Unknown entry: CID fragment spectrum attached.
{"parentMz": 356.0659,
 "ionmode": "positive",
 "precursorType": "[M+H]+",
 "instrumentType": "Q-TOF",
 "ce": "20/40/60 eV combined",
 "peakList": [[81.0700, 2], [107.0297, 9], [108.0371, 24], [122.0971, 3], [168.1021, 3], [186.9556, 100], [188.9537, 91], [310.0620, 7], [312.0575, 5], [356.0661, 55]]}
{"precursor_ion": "C16H20BrFNO2+", "formula": "C16H19BrFNO2", "groups": "carboxylic acid; tertiary amine; benzene ring; pyrrolidine; aryl fluoride; aryl bromide", "name": "1-[(4-bromo-2-fluorophenyl)methyl]-octahydro-1H-indole-2-carboxylic acid", "smiles": "O=C(O)C1CC2CCCCC2N1Cc1ccc(Br)cc1F"}
